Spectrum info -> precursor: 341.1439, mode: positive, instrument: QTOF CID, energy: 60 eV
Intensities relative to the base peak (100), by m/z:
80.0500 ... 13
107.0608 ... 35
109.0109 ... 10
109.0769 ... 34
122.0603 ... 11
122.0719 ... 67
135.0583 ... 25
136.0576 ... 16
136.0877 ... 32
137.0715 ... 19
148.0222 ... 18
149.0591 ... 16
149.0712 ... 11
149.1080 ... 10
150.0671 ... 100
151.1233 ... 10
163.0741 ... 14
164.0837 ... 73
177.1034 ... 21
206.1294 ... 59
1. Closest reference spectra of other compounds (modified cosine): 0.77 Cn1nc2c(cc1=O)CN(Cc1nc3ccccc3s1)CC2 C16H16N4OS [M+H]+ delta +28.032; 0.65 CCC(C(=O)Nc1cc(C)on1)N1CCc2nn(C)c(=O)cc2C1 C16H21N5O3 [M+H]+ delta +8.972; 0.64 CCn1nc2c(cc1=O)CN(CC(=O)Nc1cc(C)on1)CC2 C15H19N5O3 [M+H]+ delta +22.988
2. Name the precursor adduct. [M+H]+
3. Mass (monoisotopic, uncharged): 340.1358
4. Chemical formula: C18H20N4OS
5. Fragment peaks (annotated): 206.1294 C11H16N3O+, 150.0671 C7H8N3O+, 122.0719 C6H8N3+, 109.0769 C6H9N2+, 107.0608 C6H7N2+
6. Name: 6-[(1,3-benzothiazol-2-yl)methyl]-2-propyl-2H,3H,5H,6H,7H,8H-pyrido[4,3-c]pyridazin-3-one
7. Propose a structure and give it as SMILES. c1cccc2sc(CN3CCc4nn(CCC)c(=O)cc4C3)nc12
